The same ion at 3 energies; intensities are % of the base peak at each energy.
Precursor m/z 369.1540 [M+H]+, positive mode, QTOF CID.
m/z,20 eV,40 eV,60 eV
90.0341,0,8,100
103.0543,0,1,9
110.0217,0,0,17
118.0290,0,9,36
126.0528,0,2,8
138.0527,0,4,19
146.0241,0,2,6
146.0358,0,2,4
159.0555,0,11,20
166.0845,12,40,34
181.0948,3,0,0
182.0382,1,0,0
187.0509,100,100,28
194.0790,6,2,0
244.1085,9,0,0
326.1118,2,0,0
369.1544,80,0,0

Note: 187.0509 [C10H7N2O2+] is the top peak at low CE, replaced by 90.0341 [C6H4N+] once the energy is high.
FRAGMENTS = 187.0509 C10H7N2O2+, 166.0845 C7H11F3N+, 159.0555 C9H7N2O+, 138.0527 C5H7F3N+, 118.0290 C7H4NO+, 110.0217 C3H3F3N+, 90.0341 C6H4N+
FORMULA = C17H19F3N4O2
SMILES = Cc1nnc(-c2ccc(C(=O)N3CCCN(CC(F)(F)F)CC3)cc2)o1
